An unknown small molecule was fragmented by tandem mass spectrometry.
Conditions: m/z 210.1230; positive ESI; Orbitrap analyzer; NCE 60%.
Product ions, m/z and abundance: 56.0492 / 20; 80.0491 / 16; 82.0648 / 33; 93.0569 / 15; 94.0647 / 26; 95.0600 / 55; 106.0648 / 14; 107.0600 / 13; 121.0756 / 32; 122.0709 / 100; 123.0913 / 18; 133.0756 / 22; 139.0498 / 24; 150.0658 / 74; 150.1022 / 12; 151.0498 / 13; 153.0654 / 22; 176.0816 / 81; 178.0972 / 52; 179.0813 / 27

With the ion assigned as [M+H]+, the free molecule has mass 210.1230 - 1.0073 = 209.1157.
Mass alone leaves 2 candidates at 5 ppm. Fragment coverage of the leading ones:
C5H16ClN7 +0.7 ppm, 3%
C10H15N3O2 -3.4 ppm, 88%
For C10H15N3O2, m/z 122.0709 corresponds to C6H8N3+; C5H16ClN7 offers no such fragment.
Record: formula C10H15N3O2; mass accuracy -3.4 ppm; RDBE 5; chosen by fragment support.
Can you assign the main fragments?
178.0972 C9H12N3O+, loss of methanol (CH4O)
176.0816 C9H10N3O+, loss of CH6O
150.0658 C7H8N3O+, loss of C3H8O
122.0709 C6H8N3+, loss of C4H8O2
121.0756 C7H9N2+, loss of C3H7NO2
95.0600 C5H7N2+, loss of C5H9NO2
82.0648 C5H8N+, loss of C5H8N2O2
Cleavage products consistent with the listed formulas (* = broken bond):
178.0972 *C(=O)c1cnc(C2CCNCC2)[nH]1
176.0816 *C(=O)c1cnc(C2CCNCC2)[nH]1
82.0648 *C1CCNCC1
Best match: methyl 2-(piperidin-4-yl)-1H-imidazole-4-carboxylate (C10H15N3O2), SMILES COC(=O)c1cnc(C2CCNCC2)[nH]1
